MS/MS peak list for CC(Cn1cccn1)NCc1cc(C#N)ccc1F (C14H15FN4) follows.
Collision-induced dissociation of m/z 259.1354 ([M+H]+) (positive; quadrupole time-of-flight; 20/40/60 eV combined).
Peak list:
over 30% | 107.030	134.041	191.099
up to 5% | 83.029	259.135
CCS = 160.2
